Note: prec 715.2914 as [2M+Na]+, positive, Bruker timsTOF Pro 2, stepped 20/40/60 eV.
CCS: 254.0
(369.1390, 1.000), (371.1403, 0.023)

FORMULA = C16H21F3N2O3
PRECURSOR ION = C32H42F6N4NaO6+
